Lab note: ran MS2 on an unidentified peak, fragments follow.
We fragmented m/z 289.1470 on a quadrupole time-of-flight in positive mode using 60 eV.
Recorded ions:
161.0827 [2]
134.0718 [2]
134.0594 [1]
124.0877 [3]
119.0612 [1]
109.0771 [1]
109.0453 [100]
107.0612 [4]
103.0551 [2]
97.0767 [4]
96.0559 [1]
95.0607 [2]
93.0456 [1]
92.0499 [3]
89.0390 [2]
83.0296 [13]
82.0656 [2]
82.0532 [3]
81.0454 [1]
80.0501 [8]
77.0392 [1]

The [M+H]+ assignment implies a neutral mass of 289.1470 - 1.0073 = 288.1397 Da.
22 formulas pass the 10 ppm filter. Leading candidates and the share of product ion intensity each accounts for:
C12H18F2N4O2 -0.2 ppm, 99%
C13H22FN2O2P -2.0 ppm, 100%
C15H17FN4O +3.8 ppm, 100%
C8H14F2N10 +9.1 ppm, 100%
Fragment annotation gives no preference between C15H17FN4O and C8H14F2N10; C15H17FN4O is the formula (+3.8 ppm, RDBE 9).
Candidate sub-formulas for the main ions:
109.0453 C7H6F+, loss of C8H12N4O; fluorobenzyl
82.0532 C4H6N2+, loss of C11H12FN2O
Pieces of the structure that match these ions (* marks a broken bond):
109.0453 *Cc1ccccc1F
Assigned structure O=C(Cc1ccccc1F)Nc1cn[nH]c1C1CCNC1; molecular formula C15H17FN4O.
